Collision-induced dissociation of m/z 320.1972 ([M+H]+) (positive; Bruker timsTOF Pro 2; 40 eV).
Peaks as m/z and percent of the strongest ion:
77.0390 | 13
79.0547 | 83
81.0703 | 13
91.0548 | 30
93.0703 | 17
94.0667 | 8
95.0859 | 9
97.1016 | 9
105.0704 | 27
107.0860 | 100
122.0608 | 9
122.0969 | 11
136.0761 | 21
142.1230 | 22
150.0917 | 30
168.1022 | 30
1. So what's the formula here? C17H25N3O3
2. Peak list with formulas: 168.1022 C9H14NO2+, 150.0917 C9H12NO+, 107.0860 C8H11+, 91.0548 C7H7+, 79.0547 C6H7+
3. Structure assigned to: 6-(hydroxymethyl)-N-[2-(2-methoxypyridin-3-yl)ethyl]-2-azabicyclo[2.2.2]octane-2-carboxamide
4. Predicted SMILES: COc1ncccc1CCNC(=O)N1CC2CCC1C(CO)C2
